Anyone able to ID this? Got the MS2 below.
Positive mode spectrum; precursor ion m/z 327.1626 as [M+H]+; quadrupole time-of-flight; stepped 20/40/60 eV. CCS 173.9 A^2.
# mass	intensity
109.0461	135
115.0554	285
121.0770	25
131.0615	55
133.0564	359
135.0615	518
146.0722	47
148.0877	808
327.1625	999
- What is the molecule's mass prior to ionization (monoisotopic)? 326.1543
- Assigned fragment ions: 135.0615 C9H8F+; 109.0461 C7H6F+
- Give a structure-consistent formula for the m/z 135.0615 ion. C9H8F+
- Fragment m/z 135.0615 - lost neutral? C9H12N4O
- What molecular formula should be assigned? C18H19FN4O
- Total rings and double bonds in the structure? 11
- So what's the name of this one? 6-{1-[1-(2-fluorophenyl)cyclopropanecarbonyl]pyrrolidin-2-yl}pyridazin-3-amine
- Putative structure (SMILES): Nc1ccc(C2CCCN2C(=O)C2(c3ccccc3F)CC2)nn1
